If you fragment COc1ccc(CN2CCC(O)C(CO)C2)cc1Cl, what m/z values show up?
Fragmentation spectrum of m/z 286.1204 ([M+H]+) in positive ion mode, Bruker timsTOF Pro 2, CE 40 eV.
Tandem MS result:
{Mz = 77.039 | I = 6; Mz = 105.034 | I = 10; Mz = 155.026 | I = 100}
